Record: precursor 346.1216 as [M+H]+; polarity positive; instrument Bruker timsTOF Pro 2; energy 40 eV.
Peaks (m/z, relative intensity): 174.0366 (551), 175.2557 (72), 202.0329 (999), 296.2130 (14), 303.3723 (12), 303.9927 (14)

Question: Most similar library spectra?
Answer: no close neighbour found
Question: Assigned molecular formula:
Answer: C17H19N3O3S
Question: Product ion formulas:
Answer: 202.0329 C11H8NOS+; 174.0366 C10H8NS+
Question: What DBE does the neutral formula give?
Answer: 10
Question: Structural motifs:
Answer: amide; alcohol; benzene ring; piperidine; thiazole
Question: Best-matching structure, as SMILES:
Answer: Cc1nc(-c2cccc(C(=O)N3CCCC(O)(C(N)=O)C3)c2)cs1
Question: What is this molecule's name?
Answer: 3-hydroxy-1-[3-(2-methyl-1,3-thiazol-4-yl)benzoyl]piperidine-3-carboxamide
